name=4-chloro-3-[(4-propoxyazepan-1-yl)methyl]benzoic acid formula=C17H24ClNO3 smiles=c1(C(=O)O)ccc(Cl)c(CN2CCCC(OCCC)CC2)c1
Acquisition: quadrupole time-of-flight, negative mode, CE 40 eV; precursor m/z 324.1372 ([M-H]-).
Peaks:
tall, over 30% | 94.0665 184.1125
medium, 5 to 30% | 91.0559 104.0508 132.0813 142.0665
short, up to 5% | 141.0694 244.1754
Collision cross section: 184.2
